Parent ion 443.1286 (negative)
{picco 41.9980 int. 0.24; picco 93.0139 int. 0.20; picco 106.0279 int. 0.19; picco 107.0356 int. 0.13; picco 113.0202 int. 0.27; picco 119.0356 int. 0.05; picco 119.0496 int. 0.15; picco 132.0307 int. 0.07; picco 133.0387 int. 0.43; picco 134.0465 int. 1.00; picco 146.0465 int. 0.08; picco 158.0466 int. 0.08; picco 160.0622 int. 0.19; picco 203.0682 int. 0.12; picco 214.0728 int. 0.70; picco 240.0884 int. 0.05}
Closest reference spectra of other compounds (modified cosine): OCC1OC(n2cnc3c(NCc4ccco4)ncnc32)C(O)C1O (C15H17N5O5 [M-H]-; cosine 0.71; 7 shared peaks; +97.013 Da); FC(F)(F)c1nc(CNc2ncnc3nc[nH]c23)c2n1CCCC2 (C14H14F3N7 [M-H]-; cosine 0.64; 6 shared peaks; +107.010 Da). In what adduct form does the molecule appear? [M+HCOO]-. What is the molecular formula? C19H16F2N6O2. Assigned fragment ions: 214.0728 C10H8N5O-; 113.0202 C6H3F2-; 41.9980 CNO-. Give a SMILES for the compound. O=C(NCCn1ncc2c(NCc3ccco3)ncnc21)c1ccc(F)cc1F. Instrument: Orbitrap ID-X. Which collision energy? 60% (normalized).
